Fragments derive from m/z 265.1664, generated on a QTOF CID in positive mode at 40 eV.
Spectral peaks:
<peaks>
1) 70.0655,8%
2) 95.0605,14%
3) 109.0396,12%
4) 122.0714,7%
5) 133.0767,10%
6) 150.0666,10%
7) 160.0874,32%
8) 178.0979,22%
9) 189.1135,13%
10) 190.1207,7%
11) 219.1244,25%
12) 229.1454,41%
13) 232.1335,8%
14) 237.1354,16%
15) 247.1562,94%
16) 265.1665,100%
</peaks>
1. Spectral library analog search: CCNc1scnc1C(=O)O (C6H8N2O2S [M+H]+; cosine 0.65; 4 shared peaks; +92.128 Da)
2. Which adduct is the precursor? [M+H]+
3. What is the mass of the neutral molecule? 264.1586
4. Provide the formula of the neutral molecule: C13H20N4O2
5. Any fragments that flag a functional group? 70.0655 = pyrrolinium (proline/pyrrolidine immonium)
6. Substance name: (3S)-1-{2-[(3S)-3-hydroxypyrrolidin-1-yl]-5-methylpyrimidin-4-yl}pyrrolidin-3-ol
7. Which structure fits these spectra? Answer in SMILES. Cc1cnc(N2CCC(O)C2)nc1N1CCC(O)C1
